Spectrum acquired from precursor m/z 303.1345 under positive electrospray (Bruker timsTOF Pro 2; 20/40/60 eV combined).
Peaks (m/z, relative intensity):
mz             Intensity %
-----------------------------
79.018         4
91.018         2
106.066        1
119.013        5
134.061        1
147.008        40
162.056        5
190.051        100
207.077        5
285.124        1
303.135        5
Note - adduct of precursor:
[M+H]+
MolecularFormula:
C16H18N2O4
Exercise: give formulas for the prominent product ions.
207.077 C10H11N2O3+, 190.051 C10H8NO3+, 162.056 C9H8NO2+, 147.008 C8H3O3+, 119.013 C7H3O2+, 79.018 C5H3O+
From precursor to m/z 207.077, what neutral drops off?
C6H8O
Identify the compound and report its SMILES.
O=C1NCCOc2ccc(C(=O)N3CCC4(O)CC4C3)cc21
Which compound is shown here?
rac-7-[(1R,6R)-6-hydroxy-3-azabicyclo[4.1.0]heptane-3-carbonyl]-2,3,4,5-tetrahydro-1,4-benzoxazepin-5-one
